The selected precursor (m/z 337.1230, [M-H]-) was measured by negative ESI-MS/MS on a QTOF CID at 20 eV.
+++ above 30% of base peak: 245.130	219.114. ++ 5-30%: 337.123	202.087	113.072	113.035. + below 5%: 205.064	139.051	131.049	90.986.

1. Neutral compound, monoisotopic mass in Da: 338.1300
2. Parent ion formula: C16H21N2O4S-
3. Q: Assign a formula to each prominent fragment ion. 245.130 C14H17N2O2-; 219.114 C12H15N2O2-; 202.087 C12H12NO2-; 113.072 C5H9N2O-; 113.035 C4H5N2O2-
4. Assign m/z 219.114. C12H15N2O2-
5. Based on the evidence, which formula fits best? C16H22N2O4S
6. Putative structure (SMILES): Cc1ccc(CC(=O)NC(C)C(=O)N2CCS(=O)(=O)CC2)cc1
